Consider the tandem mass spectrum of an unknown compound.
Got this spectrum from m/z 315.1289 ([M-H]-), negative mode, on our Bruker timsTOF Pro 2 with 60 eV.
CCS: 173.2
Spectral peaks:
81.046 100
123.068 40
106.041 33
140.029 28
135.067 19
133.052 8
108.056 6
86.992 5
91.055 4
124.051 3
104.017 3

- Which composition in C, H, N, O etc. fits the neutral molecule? C16H20N4OS
- Name: 2-[(4-amino-6-methylpyrimidin-2-yl)sulfanyl]-N-(2-phenylethyl)propanamide
- Structure, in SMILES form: Cc1cc(N)nc(SC(C)C(=O)NCCc2ccccc2)n1
